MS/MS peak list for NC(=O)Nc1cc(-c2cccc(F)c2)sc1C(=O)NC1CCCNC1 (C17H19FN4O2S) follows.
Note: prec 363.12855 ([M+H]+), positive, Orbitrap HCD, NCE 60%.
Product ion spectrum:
-----
#1 pk 55.05416 0.029 C4H7+
#2 pk 56.04939 0.156 C3H6N+
#3 pk 84.08064 1.000 C5H10N+
#4 pk 101.10725 0.030 C5H13N2+
#5 pk 127.08658 0.082 C6H11N2O+
#6 pk 148.05585 0.162
#7 pk 161.06380 0.024
#8 pk 165.01718 0.024
#9 pk 190.01262 0.035 C10H5FNS+
#10 pk 192.02820 0.040 C10H7FNS+
#11 pk 194.04388 0.034 C10H9FNS+
#12 pk 220.02333 0.682 C11H7FNOS+
#13 pk 246.00287 0.330 C12H5FNO2S+
-----
